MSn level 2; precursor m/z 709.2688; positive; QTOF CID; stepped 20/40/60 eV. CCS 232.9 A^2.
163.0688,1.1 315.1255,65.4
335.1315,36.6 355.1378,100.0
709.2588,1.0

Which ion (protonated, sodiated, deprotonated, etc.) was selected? [2M+H]+
What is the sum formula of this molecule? C16H17F3N4O2
Which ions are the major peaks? 355.1378 C16H18F3N4O2+, 335.1315 C16H17F2N4O2+, 315.1255 C16H16FN4O2+
Structure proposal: Cn1ccc(C(=O)NCC2CCc3nc(C(F)(F)F)cn3C2)cc1=O
